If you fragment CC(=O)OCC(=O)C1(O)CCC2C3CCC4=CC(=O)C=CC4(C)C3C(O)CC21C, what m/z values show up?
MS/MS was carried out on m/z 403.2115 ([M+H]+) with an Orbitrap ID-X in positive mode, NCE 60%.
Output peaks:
strong (>30%): 43.0177 [C2H3O+] 121.0646 [C8H9O+] 147.0804 [C10H11O+] 171.0805 [C12H11O+]
medium (5-30%): 91.0540 [C7H7+] 93.0696 [C7H9+] 105.0697 [C8H9+] 119.0854 [C9H11+] 135.0803 [C9H11O+] 158.0726 [C11H10O+] 173.0963 [C12H13O+] 209.0966 [C15H13O+]
